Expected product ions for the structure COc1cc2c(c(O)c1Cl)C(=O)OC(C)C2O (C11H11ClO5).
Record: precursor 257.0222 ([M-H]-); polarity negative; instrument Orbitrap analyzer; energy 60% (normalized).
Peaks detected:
MAJOR: 153.9824 | MODERATE: 90.0108 / 141.9824 / 169.9773 / 196.9641 / 197.9718 | MINOR: 62.0159 / 65.0030 / 78.0108 / 89.0030 / 106.0057 / 119.0136 / 134.0007 / 135.0086 / 137.0240 / 143.9617 / 152.9745 / 168.9695 / 169.0058 / 195.9927
